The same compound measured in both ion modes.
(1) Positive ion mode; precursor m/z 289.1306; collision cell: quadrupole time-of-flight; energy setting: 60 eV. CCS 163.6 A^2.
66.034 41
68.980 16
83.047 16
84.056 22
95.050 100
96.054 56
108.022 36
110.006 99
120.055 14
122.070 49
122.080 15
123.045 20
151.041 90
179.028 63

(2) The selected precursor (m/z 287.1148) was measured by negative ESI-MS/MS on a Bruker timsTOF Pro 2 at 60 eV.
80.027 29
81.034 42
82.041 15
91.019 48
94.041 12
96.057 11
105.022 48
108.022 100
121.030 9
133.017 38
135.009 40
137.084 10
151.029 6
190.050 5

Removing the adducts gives 288.1233 from 289.1306 as [M+H]+, 288.1221 from 287.1148 as [M-H]-.
FORMULA: C14H16N4O3
FRAGMENTS: from the [M+H]+ precursor, 151.041 C8H7O3+, 122.070 C6H8N3+, 96.054 C4H6N3+, 95.050 C6H7O+, 66.034 C4H4N+
SMILES: COc1ccc(C(=O)NC2CCc3ncnn3C2)c(O)c1
